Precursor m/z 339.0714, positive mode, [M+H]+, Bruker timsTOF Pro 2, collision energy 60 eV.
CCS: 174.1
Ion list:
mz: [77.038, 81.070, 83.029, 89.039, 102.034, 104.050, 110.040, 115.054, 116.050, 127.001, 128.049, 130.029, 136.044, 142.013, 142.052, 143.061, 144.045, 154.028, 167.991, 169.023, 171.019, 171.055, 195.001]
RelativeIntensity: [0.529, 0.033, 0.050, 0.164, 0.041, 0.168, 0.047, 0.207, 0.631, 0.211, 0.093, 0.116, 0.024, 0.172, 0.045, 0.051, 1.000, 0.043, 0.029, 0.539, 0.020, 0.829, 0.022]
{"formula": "C17H11FN4OS", "smiles": "O=C(Nc1nc2ccc(F)cc2s1)c1c[nH]nc1-c1ccccc1"}
